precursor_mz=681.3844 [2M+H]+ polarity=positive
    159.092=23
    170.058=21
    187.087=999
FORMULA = C19H24N4O2
SMILES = COc1ccccc1-n1nccc1CNCC1CC(=O)N(C2CC2)C1
INSTRUMENT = Bruker timsTOF Pro 2
COLLISION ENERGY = 60 eV
CCS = 251.2
